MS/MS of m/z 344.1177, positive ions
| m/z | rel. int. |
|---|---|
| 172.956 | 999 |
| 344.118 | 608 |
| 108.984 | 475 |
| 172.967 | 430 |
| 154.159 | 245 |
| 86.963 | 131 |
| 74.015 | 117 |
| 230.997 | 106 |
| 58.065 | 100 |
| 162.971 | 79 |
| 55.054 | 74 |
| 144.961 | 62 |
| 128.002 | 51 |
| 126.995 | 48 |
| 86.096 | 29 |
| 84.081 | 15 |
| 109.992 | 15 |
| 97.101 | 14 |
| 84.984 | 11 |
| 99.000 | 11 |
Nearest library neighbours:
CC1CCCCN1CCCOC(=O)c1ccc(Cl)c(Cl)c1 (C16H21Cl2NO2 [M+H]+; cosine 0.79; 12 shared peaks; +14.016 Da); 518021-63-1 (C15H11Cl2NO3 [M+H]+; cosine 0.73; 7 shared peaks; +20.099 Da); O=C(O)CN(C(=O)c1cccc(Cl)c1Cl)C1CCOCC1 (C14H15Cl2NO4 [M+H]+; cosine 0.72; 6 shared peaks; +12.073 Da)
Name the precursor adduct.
[M+H]+
Formula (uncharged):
C17H23Cl2NO2
Which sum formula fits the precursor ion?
C17H24Cl2NO2+
Annotation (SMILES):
CC(CN1C(C)CCCC1C)OC(=O)c1ccc(Cl)cc1Cl
Which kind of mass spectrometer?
Orbitrap ID-X, MSn scans merged into one pseudo-MS2
CE:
merged NCE 20/40/45/60
